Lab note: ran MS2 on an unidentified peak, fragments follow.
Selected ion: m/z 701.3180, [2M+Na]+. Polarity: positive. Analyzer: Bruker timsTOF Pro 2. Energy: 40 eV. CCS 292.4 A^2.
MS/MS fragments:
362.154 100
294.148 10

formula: C18H23F2NO3
name: (3S)-3-(difluoromethoxy)-1-[1-(3-methoxyphenyl)cyclopentanecarbonyl]pyrrolidine
smiles: COc1cccc(C2(C(=O)N3CCC(OC(F)F)C3)CCCC2)c1
